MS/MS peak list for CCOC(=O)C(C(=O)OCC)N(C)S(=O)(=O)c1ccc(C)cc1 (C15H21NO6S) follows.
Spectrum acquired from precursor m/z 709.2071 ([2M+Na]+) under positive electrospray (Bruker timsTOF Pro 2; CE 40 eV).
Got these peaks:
    210.073 (3) <C8H13NNaO4+>
    320.058 (9)
    366.098 (100) <C15H21NNaO6S+>
